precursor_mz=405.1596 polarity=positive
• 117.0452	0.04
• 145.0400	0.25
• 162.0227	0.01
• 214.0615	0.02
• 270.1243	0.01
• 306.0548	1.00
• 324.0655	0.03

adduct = [M+H]+
neutral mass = 404.1518
formula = C19H24N4O4S
precursor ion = C19H25N4O4S+
fragments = 306.0548 C13H12N3O4S+; 145.0400 C8H5N2O+; 117.0452 C7H5N2+
rdbe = 10
smiles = c1(C(=O)NC2CCS(=O)(=O)C2)nc(C(=O)N2CCCCCC2)c2ccccn12
instrument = Bruker timsTOF Pro 2
collision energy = 40 eV
ccs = 197.0
